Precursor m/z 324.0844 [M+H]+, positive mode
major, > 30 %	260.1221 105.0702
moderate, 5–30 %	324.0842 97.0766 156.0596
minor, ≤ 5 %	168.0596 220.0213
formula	C14H17N3O2S2
fragments	156.0596 C6H10N3S+, 105.0702 C8H9+
rdbe	8
smiles	Cc1ccc(CS(=O)(=O)c2nnc(N3CCCC3)s2)cc1
instrument	Bruker timsTOF Pro 2
collision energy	20 eV
ccs	170.5
